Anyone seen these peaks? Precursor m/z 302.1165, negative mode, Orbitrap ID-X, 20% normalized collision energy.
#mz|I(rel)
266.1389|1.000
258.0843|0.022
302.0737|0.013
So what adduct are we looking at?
[M+Cl]-
What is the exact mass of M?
267.1471
Elemental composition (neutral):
C14H21NO4
Main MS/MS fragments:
266.1389 C14H20NO4-
Proposed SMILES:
O=C(O)C1CCCN(C(=O)C2CC23CCOCC3)C1
